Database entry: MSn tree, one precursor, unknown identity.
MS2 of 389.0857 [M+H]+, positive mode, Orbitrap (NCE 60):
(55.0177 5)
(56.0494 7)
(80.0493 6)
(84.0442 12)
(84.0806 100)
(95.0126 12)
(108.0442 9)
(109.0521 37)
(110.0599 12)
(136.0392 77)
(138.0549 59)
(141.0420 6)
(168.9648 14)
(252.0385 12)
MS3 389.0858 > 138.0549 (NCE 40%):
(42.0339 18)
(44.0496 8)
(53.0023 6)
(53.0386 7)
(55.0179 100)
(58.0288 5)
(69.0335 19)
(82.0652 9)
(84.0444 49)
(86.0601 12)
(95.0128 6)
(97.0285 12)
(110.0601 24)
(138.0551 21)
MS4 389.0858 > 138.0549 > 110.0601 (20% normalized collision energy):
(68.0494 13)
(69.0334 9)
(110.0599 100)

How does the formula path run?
C19H22BrN2O2+ -(C12H14BrN)-> C7H8NO2+ -(CO)-> C6H8NO+
Question: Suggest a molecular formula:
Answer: C19H21BrN2O2
Question: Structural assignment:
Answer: Cn1cc(C(=O)N2CCCCC2Cc2ccccc2Br)ccc1=O
